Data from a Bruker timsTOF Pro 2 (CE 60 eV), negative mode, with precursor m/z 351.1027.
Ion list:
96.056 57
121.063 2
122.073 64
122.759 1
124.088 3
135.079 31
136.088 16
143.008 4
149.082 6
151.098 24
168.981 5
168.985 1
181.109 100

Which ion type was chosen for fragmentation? [M-H]-. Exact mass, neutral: 352.1102. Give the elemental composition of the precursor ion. C16H17ClFN4O2-. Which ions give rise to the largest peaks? 181.109 C8H13N4O-; 151.098 C7H11N4-; 136.088 C7H10N3-; 122.073 C6H8N3-; 96.056 C4H6N3-. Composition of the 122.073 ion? C6H8N3-. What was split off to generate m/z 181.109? C8H4ClFO. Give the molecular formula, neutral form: C16H18ClFN4O2. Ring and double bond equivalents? 9. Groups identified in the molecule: amide, benzene ring, aryl fluoride, aryl chloride. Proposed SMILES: Cc1nnc(C2OCCC2CNC(=O)Cc2ccc(F)cc2Cl)[nH]1. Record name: 2-(2-chloro-4-fluorophenyl)-N-{[(2S,3S)-2-(5-methyl-4H-1,2,4-triazol-3-yl)oxolan-3-yl]methyl}acetamide.
